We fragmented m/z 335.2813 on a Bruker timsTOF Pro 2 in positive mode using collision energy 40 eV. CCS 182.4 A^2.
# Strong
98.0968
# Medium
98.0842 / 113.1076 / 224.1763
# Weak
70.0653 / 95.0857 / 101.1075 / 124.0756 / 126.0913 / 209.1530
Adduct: [M+H]+
Formula: C19H34N4O
Smiles: C1CN(CC2CCN(C(=O)NCC3CC=CCC3)CC2)CCN1C
